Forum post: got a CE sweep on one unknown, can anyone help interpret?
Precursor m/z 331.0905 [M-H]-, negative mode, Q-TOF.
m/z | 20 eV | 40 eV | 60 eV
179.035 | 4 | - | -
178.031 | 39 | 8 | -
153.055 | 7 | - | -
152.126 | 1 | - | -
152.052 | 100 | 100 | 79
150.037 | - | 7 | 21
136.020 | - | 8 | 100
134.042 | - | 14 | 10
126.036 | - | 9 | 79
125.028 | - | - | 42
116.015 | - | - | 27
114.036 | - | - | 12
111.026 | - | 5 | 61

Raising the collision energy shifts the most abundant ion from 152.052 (C8H7FNO-) to 136.020 (C7H3FNO-).
Question: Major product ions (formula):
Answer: 178.031 C9H5FNO2-; 152.052 C8H7FNO-; 136.020 C7H3FNO-; 134.042 C8H5FN-; 126.036 C6H5FNO-; 125.028 C6H4FNO-
Question: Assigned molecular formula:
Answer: C17H14F2N2O3
Question: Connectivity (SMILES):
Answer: O=C(NCC(=O)N1CCOc2cc(F)ccc21)c1cccc(F)c1
